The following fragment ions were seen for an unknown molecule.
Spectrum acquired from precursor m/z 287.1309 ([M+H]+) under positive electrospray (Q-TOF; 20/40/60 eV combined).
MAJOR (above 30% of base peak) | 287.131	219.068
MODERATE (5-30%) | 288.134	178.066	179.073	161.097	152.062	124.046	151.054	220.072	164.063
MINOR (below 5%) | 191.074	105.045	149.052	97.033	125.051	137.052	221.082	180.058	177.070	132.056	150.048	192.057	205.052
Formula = C15H15FN4O
Name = 2-(cyclopent-2-en-1-yl)-N-[3-fluoro-4-(1H-1,2,4-triazol-1-yl)phenyl]acetamide
Smiles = O=C(CC1C=CCC1)Nc1ccc(-n2cncn2)c(F)c1
